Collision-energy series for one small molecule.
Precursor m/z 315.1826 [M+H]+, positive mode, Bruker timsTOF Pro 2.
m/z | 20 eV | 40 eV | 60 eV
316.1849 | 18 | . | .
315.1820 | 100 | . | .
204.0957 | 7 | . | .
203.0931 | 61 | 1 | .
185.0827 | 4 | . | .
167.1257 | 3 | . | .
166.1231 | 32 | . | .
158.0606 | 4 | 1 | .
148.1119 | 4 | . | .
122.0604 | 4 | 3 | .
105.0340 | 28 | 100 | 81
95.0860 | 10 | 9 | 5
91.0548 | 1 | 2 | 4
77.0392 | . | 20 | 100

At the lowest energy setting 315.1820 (C17H23N4O2+) is the base peak; at the highest, 77.0392 (C6H5+) is.
1. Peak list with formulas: 203.0931 C10H11N4O+; 105.0340 C7H5O+; 95.0860 C7H11+; 77.0392 C6H5+
2. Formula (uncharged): C17H22N4O2
3. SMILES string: C1CCCC(n2cc(CNC(=O)c3ccccc3)nn2)C(O)C1
4. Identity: rac-N-({1-[(1R,2R)-2-hydroxycycloheptyl]-1H-1,2,3-triazol-4-yl}methyl)benzamide
